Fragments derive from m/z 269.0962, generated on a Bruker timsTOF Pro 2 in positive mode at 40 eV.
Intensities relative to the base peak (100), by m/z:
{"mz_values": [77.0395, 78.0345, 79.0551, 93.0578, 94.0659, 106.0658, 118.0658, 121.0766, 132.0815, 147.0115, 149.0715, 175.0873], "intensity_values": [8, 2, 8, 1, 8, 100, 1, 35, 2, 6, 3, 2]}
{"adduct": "[M+H]+", "formula": "C12H16N2O3S", "smiles": "Cc1ccncc1CNC(=O)C1(S(C)(=O)=O)CC1"}
